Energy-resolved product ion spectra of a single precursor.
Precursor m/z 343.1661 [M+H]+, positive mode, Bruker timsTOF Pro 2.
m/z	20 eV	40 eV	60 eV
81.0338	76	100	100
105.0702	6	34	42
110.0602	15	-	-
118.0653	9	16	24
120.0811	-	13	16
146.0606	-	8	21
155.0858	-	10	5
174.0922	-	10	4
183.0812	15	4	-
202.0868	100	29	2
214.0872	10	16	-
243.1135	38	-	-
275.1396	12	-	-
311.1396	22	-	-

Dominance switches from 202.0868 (C12H12NO2+) to 81.0338 (C5H5O+) across the collision energy range.
Fragments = 311.1396 C18H19N2O3+, 275.1396 C15H19N2O3+, 243.1135 C14H15N2O2+, 214.0872 C13H12NO2+, 202.0868 C12H12NO2+, 146.0606 C9H8NO+, 120.0811 C8H10N+, 118.0653 C8H8N+
Formula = C19H22N2O4
Name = 1-[(furan-2-yl)methyl]-N-{[2-(methoxymethyl)phenyl]methyl}-5-oxopyrrolidine-3-carboxamide
Smiles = COCc1ccccc1CNC(=O)C1CC(=O)N(Cc2ccco2)C1
